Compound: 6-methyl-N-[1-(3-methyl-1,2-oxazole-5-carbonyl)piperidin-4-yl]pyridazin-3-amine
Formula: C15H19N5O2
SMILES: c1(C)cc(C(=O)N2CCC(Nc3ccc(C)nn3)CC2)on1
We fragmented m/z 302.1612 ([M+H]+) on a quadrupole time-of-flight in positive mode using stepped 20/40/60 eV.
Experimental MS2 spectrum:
SMALL, 0-5%: m/z 84.081 [C5H10N+]	93.045 [C5H5N2+]	152.071 [C8H10NO2+]
MEDIUM, 5-30%: m/z 110.072 [C5H8N3+]	122.072 [C6H8N3+]	139.051 [C6H7N2O2+]	193.098 [C10H13N2O2+]
LARGE, 30-100%: m/z 82.029 [C4H4NO+]	110.024 [C5H4NO2+]	302.162 [C15H20N5O2+]
Collision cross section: 170.0
